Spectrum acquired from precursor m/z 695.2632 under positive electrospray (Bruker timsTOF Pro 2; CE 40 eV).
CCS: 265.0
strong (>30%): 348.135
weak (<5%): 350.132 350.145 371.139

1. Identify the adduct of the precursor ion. [2M+H]+
2. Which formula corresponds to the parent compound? C20H17N3O3
3. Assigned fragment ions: 348.135 C20H18N3O3+
